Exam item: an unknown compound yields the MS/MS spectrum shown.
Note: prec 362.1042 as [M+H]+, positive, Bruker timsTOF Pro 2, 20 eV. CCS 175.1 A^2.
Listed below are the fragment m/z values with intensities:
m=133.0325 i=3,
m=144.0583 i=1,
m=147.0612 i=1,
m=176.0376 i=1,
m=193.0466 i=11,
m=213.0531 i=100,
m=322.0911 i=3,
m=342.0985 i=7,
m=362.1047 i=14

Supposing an [M+H]+ ion, M works out to 362.1042 - 1.0073 = 361.0969 Da.
Mass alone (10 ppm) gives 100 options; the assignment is C16H18F3NO3S, error +2.7 ppm, RDBE 7.
Fragment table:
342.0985 C16H18F2NO3S+, loss of hydrogen fluoride (FH)
213.0531 C11H8F3O+, loss of C5H11NO2S
Compound: O=C(NC1CCS(=O)(=O)CC1)C1CC1c1ccccc1C(F)(F)F; Formula: C16H18F3NO3S
Stereochemistry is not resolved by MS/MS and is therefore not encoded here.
